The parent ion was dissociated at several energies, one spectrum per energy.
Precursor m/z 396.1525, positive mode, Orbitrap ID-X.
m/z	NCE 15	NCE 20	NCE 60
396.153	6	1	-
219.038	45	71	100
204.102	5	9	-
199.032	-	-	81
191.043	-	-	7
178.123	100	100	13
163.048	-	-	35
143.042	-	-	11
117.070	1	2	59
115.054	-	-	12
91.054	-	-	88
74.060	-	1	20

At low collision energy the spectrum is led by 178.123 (C11H16NO+); at high energy, 219.038 (C8H6F3N2O2+) takes over.
1. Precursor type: [M+H]+
2. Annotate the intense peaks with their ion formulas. 219.038 C8H6F3N2O2+; 199.032 C8H5F2N2O2+; 178.123 C11H16NO+; 163.048 C6H6F3N2+; 143.042 C6H5F2N2+; 117.070 C9H9+; 115.054 C9H7+; 91.054 C7H7+
3. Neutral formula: C19H20F3N3O3
4. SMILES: O=C(Nc1cccn(CC(F)(F)F)c1=O)N1CCOC(Cc2ccccc2)C1
